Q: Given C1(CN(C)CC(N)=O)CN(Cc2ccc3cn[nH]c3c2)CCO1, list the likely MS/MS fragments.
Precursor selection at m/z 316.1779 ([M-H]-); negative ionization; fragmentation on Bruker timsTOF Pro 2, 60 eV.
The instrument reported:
- ++ 5 to 30%: 131.063; 156.057
- +++ over 30%: 130.053
CCS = 173.4
